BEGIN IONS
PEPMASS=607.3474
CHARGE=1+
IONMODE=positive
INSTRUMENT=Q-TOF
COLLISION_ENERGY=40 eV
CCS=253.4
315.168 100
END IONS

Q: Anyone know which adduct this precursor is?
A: [2M+Na]+
Q: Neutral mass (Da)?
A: 292.1787
Q: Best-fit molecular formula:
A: C16H24N2O3
Q: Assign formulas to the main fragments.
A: 315.168 C16H24N2NaO3+
